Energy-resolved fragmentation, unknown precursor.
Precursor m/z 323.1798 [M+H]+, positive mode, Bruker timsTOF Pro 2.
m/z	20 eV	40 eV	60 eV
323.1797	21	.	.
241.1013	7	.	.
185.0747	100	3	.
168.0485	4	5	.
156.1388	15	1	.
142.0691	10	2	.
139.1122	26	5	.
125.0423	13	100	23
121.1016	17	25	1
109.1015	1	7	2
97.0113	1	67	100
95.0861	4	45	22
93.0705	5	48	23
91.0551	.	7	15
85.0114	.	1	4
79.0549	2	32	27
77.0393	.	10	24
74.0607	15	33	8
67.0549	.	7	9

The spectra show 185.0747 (C8H13N2OS+) as the strongest signal at low energy, with 97.0113 (C5H5S+) taking its place at high energy.
What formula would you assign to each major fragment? 185.0747 C8H13N2OS+, 156.1388 C9H18NO+, 139.1122 C9H15O+, 125.0423 C7H9S+, 121.1016 C9H13+, 97.0113 C5H5S+, 95.0861 C7H11+, 93.0705 C7H9+. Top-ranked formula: C17H26N2O2S. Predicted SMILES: CC(CNC(=O)NC1CCOC2(CCCC2)C1)c1ccsc1.
